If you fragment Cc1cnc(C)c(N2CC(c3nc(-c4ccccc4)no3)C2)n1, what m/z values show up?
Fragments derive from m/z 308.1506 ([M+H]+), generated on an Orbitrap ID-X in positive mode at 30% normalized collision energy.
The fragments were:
136.0869 100 C7H10N3+
308.1509 19 C17H18N5O+
162.1026 13 C9H12N3+
55.0178 8
190.0976 4
148.0869 2 C8H10N3+
